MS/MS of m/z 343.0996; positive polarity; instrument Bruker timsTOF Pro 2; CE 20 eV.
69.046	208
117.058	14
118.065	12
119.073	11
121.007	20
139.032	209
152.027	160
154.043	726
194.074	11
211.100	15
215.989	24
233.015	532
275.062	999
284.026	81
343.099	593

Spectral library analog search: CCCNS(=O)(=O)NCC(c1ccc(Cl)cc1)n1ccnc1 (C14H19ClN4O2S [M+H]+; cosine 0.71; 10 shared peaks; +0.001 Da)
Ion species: [M+H]+
Possible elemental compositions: C14H19ClN4O2S (+1.8 ppm), C20H11FN4O (+1.9 ppm), C19H15FO5 (+5.8 ppm), C8H19F4N4O2PS (+6.1 ppm); 97 CHNOPSFCl formulas within 10 ppm
Which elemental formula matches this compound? C14H19ClN4O2S
Precursor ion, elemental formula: C14H20ClN4O2S+
Any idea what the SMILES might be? CC(C)NS(=O)(=O)NCC(c1ccc(Cl)cc1)n1ccnc1
